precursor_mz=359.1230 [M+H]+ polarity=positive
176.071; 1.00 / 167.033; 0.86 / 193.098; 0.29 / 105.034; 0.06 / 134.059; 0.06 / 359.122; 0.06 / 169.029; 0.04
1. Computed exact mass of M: 358.1151
2. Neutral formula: C19H19FN2O2S
3. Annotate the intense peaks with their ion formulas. 193.098 C10H13N2O2+; 176.071 C10H10NO2+; 167.033 C9H8FS+; 134.059 C8H8NO+; 105.034 C7H5O+
4. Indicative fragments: 105.034 = benzoyl
5. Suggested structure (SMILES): O=C(CCNC(=O)c1ccccc1)NC1CCSc2c(F)cccc21
6. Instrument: Bruker timsTOF Pro 2
7. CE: 20 eV
8. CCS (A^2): 190.4
